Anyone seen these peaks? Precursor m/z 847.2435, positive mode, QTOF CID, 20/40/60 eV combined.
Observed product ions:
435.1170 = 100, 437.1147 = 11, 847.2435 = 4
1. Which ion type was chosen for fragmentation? [2M+Na]+
2. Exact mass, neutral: 412.1278
3. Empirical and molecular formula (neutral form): C19H20ClF3N4O
4. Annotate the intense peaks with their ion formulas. 435.1170 C19H20ClF3N4NaO+
